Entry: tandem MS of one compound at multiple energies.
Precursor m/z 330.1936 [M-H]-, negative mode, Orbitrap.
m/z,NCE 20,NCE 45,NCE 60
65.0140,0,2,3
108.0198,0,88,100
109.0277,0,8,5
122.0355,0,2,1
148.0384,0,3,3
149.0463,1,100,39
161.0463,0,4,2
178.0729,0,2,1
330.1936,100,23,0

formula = C17H25N5O2
smiles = CC(C)C1CCC(C(=O)NCCc2nnc3c(=O)[nH]ccn23)CC1
name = (1r,4r)-N-(2-{8-oxo-7H,8H-[1,2,4]triazolo[4,3-a]pyrazin-3-yl}ethyl)-4-(propan-2-yl)cyclohexane-1-carboxamide
